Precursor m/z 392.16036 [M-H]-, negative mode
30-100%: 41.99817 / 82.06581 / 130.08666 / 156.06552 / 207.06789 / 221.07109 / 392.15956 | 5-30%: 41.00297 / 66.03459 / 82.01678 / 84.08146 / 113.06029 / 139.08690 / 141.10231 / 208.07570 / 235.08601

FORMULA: C22H23N3O4
FRAGMENTS: 221.07109 C14H9N2O-, 156.06552 C7H10NO3-, 130.08666 C6H12NO2-, 82.06581 C5H8N-, 41.99817 CNO-
SMILES: CC(C)CC(NC(=O)Cn1nc(-c2cccc3ccccc23)ccc1=O)C(=O)O
INSTRUMENT: Orbitrap ID-X, MSn scans merged into one pseudo-MS2
COLLISION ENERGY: merged NCE 20/30/40/60
